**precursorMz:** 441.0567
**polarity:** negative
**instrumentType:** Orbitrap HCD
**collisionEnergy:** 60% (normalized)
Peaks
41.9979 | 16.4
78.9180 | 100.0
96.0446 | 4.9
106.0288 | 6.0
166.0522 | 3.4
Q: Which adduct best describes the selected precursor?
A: [M-H]-
Q: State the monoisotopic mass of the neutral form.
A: 442.0641
Q: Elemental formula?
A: C20H19BrN4O3
Q: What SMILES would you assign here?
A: N(C(=O)Cn1cc(-c2nc(-c3cccc(Br)c3)no2)ccc1=O)C1CCCC1
